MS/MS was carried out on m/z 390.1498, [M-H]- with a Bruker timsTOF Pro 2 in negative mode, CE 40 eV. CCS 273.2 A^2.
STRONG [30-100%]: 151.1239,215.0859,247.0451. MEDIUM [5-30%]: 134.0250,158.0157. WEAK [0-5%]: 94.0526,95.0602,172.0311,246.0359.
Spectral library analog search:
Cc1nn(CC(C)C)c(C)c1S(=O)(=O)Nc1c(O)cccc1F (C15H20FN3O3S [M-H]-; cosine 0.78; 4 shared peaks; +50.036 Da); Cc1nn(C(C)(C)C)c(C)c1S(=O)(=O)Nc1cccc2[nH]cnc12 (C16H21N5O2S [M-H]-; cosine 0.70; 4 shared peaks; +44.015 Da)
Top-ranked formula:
C19H25N3O4S
Note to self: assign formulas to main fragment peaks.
215.0859 C9H15N2O2S-; 158.0157 C5H6N2O2S-; 151.1239 C9H15N2-
Please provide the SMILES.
Cc1nn(CC(C)C)c(C)c1S(=O)(=O)N1CCC(C(=O)O)c2ccccc21
Which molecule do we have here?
1-{[3,5-dimethyl-1-(2-methylpropyl)-1H-pyrazol-4-yl]sulfonyl}-1,2,3,4-tetrahydroquinoline-4-carboxylic acid
